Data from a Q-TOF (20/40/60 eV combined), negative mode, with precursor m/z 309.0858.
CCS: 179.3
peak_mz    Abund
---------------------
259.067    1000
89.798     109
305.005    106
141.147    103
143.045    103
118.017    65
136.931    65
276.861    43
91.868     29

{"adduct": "[M-H]-", "candidate_formulas": "C15H13F3N2O2 (+0.5 ppm), C8H13F3N8S (-1.7 ppm), C8H18F4N4S2 (+7.0 ppm), C17H14N2O4 (-7.4 ppm), C7H14F4N4O5 (+9.8 ppm); 61 CHNOPSFCl formulas within 10 ppm", "formula": "C15H13F3N2O2", "fragments": "259.067 C14H9F2N2O-", "rdbe": "9", "groups": "amide, methoxy, aniline nitrogen, benzene ring, aryl fluoride", "smiles": "COc1ccc(NC(=O)CNc2c(F)cc(F)cc2F)cc1"}
